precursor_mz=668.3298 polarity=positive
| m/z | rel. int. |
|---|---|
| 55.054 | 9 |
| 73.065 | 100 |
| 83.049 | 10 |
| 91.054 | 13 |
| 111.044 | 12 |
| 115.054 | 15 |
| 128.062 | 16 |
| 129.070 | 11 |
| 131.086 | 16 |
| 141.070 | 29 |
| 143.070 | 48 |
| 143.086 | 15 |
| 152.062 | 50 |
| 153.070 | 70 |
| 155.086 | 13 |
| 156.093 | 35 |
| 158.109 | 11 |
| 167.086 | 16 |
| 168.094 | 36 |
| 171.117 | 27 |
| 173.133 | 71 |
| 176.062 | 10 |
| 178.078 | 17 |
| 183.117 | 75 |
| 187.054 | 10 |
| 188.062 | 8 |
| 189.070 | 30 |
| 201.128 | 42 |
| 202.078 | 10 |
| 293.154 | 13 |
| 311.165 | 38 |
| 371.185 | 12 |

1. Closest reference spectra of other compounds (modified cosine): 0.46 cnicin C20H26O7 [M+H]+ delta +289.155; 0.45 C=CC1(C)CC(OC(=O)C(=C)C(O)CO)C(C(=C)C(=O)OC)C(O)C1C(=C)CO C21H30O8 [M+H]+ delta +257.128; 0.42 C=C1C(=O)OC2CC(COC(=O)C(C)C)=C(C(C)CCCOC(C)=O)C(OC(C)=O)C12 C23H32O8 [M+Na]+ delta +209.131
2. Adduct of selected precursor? [M+NH4]+
3. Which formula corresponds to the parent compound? C33H46O13
4. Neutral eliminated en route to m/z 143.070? C26H39NO10
5. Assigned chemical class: Pentacarboxylic acids and derivatives
6. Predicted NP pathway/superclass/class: Terpenoids > Diterpenoids > Colensane and Clerodane diterpenoids
7. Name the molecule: Clerodendrin b acetate
8. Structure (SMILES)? C1C(C)C(C)(C2CC3C=COC3O2)C2CC(OC(C)=O)C(OC(=O)C(C)(CC)OC(C)=O)C3(CO3)C2(COC(C)=O)C1OC(C)=O
9. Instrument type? Orbitrap ID-X, MSn scans merged into one pseudo-MS2
10. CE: stepped or merged NCE 20/30/40/60
